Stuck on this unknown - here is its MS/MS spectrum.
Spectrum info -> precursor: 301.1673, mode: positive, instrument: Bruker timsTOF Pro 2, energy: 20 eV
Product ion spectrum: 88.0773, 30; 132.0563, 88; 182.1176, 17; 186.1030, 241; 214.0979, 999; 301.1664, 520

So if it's [M+H]+, the molecule itself is 301.1673 - 1.0073 = 300.1600 Da.
10 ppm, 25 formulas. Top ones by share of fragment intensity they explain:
C14H25N2O3P -0.9 ppm, 100%
C15H25ClN2O2 -1.4 ppm, 100%
C16H20N4O2 +4.7 ppm, 100%
Coverage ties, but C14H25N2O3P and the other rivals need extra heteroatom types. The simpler C16H20N4O2 is right (+4.7 ppm; RDBE 9).
Product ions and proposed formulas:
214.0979 C12H12N3O+, loss of morpholine (C4H9NO)
186.1030 C11H12N3+, loss of C5H9NO2
132.0563 C7H6N3+, loss of C9H15NO2
Candidate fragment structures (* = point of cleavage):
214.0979 *C(=O)C1CCN(c2ncccc2C#N)CC1
186.1030 *C1CCN(c2ncccc2C#N)CC1
Verdict: 2-[4-(morpholine-4-carbonyl)piperidin-1-yl]pyridine-3-carbonitrile, formula C16H20N4O2, SMILES C1COCCN1C(=O)C1CCN(c2ncccc2C#N)CC1.
